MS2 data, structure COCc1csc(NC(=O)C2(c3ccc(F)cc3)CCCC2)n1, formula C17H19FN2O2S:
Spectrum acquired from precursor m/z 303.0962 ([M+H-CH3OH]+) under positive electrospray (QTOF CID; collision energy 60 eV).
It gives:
83.0296|5
109.0452|100 C7H6F+
